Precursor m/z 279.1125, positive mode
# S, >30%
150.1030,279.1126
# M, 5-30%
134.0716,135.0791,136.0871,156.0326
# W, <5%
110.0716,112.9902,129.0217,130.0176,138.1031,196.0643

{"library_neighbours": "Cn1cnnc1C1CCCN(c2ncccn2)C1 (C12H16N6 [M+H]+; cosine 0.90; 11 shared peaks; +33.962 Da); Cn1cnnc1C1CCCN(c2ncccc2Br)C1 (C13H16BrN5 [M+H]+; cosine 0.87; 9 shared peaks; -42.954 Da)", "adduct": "[M+H]+", "neutral_mass": "278.1047", "formula": "C12H15ClN6", "fragments": "156.0326 C6H7ClN3+, 150.1030 C8H12N3+, 136.0871 C7H10N3+, 135.0791 C7H9N3+, 134.0716 C7H8N3+", "groups": "piperidine, pyrimidine, aryl chloride", "smiles": "Cn1cnnc1C1CCCN(c2ncc(Cl)cn2)C1", "name": "5-chloro-2-[3-(4-methyl-4H-1,2,4-triazol-3-yl)piperidin-1-yl]pyrimidine", "instrument": "Bruker timsTOF Pro 2", "collision_energy": "stepped 20/40/60 eV", "ccs": "159.2"}
